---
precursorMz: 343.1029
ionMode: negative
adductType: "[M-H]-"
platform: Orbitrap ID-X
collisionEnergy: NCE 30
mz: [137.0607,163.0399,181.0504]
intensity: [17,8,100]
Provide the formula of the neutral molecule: C15H20O9. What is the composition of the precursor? C15H19O9-. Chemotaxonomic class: Carbohydrates and carbohydrate conjugates. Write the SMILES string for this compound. c1(CCC(=O)O)cccc(O)c1OC1OC(CO)C(O)C(O)C1O.
